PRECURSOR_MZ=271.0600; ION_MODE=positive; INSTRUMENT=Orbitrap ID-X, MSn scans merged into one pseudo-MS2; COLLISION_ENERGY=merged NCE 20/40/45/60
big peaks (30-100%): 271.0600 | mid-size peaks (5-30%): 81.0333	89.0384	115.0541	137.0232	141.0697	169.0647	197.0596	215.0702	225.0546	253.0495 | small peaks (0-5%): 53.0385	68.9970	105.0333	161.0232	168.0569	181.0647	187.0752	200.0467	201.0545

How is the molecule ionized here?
[M+H]+
Chemical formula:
C15H10O5
State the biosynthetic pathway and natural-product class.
Shikimates and Phenylpropanoids / Isoflavonoids / Isoflavones
Deduced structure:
O=c1c(-c2ccc(O)c(O)c2)coc2cc(O)ccc12
Best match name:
3',4',7-Trihydroxyisoflavone
Organisms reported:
Streptomyces avermitilis, Dalbergia odorifera, Streptomyces cavourensis, Streptomyces bacillaris, among others
